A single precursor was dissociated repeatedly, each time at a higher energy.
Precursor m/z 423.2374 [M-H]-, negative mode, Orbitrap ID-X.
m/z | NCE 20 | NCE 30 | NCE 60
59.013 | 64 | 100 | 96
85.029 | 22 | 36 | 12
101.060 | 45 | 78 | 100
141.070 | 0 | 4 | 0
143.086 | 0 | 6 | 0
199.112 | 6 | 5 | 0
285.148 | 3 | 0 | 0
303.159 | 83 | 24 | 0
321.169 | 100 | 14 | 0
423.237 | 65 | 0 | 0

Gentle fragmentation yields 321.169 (C18H25O5-) as the main ion, while stronger fragmentation makes 101.060 (C5H9O2-) the main ion.
Neutral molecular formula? C23H36O7. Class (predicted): Organic acids and derivatives > Hydroxy acids and derivatives > Medium-chain hydroxy acids and derivatives. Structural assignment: CCC(C)C(=O)OC1CC(O)C=C2C=CC(C)C(CCC(O)CC(O)CC(=O)O)C21. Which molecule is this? pravastatin. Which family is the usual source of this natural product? Trichocomaceae.
